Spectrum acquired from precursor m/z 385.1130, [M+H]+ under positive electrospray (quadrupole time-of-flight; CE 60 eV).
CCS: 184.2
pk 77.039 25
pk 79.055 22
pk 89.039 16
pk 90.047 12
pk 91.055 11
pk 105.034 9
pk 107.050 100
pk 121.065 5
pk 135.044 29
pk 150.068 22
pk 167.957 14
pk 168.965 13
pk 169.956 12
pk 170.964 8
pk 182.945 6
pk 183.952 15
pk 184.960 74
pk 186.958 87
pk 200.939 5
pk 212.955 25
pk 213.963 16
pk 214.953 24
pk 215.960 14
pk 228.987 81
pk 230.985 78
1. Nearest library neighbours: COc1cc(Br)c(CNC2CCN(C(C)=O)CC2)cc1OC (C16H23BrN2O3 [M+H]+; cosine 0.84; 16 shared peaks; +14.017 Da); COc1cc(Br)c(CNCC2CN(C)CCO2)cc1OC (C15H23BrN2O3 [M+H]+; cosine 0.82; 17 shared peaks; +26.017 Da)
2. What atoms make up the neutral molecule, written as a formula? C17H25BrN2O3
3. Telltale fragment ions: 107.050 = hydroxybenzyl; 77.039 = phenyl
4. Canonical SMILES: COc1cc(Br)c(CNCC2CN(C3CC3)CCO2)cc1OC
